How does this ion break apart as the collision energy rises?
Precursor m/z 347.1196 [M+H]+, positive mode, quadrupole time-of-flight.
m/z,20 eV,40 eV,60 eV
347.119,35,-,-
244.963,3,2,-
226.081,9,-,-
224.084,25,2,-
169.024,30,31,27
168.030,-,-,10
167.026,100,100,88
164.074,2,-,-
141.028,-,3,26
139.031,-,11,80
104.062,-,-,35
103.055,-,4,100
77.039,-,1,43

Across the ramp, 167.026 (C9H8ClO+) is the base peak at the low end and 103.055 (C8H7+) at the high end.
{"fragments": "224.084 C12H15ClNO+, 167.026 C9H8ClO+, 139.031 C8H8Cl+, 104.062 C8H8+, 103.055 C8H7+, 77.039 C6H5+", "formula": "C15H23ClN2O3S", "smiles": "CCN(CCCNC(=O)c1cc(C)c(C)cc1Cl)S(C)(=O)=O", "name": "2-chloro-N-[3-(N-ethylmethanesulfonamido)propyl]-4,5-dimethylbenzamide"}
